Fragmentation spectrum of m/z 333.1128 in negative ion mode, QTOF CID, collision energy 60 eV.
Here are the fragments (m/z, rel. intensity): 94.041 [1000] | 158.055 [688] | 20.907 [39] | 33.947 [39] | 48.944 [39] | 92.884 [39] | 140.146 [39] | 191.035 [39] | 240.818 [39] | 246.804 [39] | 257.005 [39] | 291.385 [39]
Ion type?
[M-H]-
Neutral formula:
C16H19ClN4O2
Anyone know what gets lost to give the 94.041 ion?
C12H14ClNO2
Unsaturation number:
9
Substructure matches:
amide; benzene ring; aryl chloride
Compound:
4-(2-chlorophenyl)-N-[1-(1H-1,2,4-triazol-3-yl)ethyl]oxane-4-carboxamide
Structure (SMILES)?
CC(NC(=O)C1(c2ccccc2Cl)CCOCC1)c1nc[nH]n1
